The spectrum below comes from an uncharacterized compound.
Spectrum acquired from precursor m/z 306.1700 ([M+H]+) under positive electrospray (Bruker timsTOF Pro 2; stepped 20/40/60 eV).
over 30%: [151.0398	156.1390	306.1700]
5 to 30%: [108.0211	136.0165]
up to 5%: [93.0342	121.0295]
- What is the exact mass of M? 305.1627
- Which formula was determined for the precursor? C17H24NO4+
- Fragment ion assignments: 156.1390 C9H18NO+, 151.0398 C8H7O3+, 108.0211 C6H4O2+
- Which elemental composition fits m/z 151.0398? C8H7O3+
- Precursor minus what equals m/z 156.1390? C8H6O3
- Elemental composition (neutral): C17H23NO4
- Rings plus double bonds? 7
- Annotated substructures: amide; phenol; methoxy; benzene ring; piperidine
- Structure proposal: COc1cccc(O)c1C(=O)N1CCC(C2CCOC2)CC1
